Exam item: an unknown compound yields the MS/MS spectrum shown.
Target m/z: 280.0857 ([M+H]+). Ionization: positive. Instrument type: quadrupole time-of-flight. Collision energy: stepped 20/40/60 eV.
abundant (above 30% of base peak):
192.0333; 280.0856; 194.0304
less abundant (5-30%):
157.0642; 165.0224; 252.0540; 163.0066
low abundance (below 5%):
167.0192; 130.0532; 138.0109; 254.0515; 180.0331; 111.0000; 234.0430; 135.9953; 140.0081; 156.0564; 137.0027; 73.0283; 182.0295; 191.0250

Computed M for [M+H]+: 280.0857 - 1.0073 = 279.0784
Candidates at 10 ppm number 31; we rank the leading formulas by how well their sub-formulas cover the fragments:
C13H14ClN3O2 +3.5 ppm, 77%
C11H10FN5O3 +5.9 ppm, 70%
C12H14N3O3P +4.1 ppm, 69%
C10H17NO6S +2.7 ppm, 64%
Consensus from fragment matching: C13H14ClN3O2 (+3.5 ppm error, RDBE 8).
How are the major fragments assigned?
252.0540 C11H11ClN3O2+, loss of ethylene (C2H4)
192.0333 C9H7ClN3+, loss of C4H8O2
180.0331 C8H7ClN3+, loss of C5H8O2
165.0224 C8H6ClN2+, loss of C5H9NO2
163.0066 C8H4ClN2+, loss of C5H11NO2
130.0532 C8H6N2+, loss of C5H9ClNO2
Pieces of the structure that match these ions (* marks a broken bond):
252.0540 *OC(=O)CCNc1ncnc2cc(Cl)ccc12
192.0333 *CNc1ncnc2cc(Cl)ccc12
180.0331 *Nc1ncnc2cc(Cl)ccc12
165.0224 *c1ncnc2cc(Cl)ccc12
Annotation: CCOC(=O)CCNc1ncnc2cc(Cl)ccc12, C13H14ClN3O2
